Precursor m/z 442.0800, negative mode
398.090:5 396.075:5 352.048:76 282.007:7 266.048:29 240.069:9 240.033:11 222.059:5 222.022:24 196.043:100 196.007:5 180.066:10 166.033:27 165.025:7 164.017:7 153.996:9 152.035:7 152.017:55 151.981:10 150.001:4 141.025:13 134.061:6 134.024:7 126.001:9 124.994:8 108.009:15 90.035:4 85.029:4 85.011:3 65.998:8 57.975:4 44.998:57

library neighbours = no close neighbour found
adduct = [M+HCOO]-
neutral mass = 397.0831
formula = C17H19NO8S
class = Organic acids and derivatives > Carboxylic acids and derivatives > Amino acids, peptides, and analogues
smiles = O(Cc1oc(=O)oc1C)C(=O)C1=C(C2CCCO2)SC2C(C(C)O)C(=O)N12
name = Faropenem daloxate
instrument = Orbitrap ID-X, MSn scans merged into one pseudo-MS2
collision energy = merged NCE 15/20/40/60
